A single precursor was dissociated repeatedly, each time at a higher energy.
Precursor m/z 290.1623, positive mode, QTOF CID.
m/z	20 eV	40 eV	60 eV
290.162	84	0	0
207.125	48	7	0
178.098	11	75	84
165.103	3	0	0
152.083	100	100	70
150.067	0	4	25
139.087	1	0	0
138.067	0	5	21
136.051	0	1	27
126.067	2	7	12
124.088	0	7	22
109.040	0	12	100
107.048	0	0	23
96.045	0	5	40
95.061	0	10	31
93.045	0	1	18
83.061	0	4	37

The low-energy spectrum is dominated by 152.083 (C7H10N3O+), the high-energy spectrum by 109.040 (C5H5N2O+).
Q: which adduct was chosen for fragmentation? [M+H]+. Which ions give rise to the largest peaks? 207.125 C10H15N4O+, 178.098 C9H12N3O+, 152.083 C7H10N3O+, 150.067 C7H8N3O+, 138.067 C6H8N3O+, 136.051 C6H6N3O+, 126.067 C5H8N3O+, 124.088 C6H10N3+. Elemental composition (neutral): C14H19N5O2. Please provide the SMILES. COc1ccnc(N2CCN(Cc3cc(C)on3)CC2)n1.
